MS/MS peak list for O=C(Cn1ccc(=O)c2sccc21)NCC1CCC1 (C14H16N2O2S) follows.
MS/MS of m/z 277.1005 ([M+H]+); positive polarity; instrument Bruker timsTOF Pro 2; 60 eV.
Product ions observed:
over 30%:
152.0171 [C7H6NOS+]
5 to 30%:
80.0501 [C5H6N+] 136.0228 [C7H6NS+] 164.0171 [C8H6NOS+] 165.0245 [C8H7NOS+]
up to 5%:
92.0500 [C6H6N+] 97.0111 124.0212 [C6H6NS+]
CCS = 166.2
